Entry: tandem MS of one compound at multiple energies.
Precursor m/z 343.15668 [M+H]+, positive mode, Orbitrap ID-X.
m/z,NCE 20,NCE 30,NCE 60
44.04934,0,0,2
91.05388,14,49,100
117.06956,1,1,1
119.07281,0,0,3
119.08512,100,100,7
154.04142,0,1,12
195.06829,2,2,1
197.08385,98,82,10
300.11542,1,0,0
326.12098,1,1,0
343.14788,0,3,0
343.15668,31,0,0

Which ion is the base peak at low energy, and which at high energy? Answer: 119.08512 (C9H11+) and 91.05388 (C7H7+), respectively.
Annotate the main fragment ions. 197.08385 C10H14ClN2+; 154.04142 C8H9ClN+; 119.08512 C9H11+; 91.05388 C7H7+. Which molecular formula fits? C20H23ClN2O. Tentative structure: CCC(C(=O)N1CCN(c2cccc(Cl)c2)CC1)c1ccccc1.
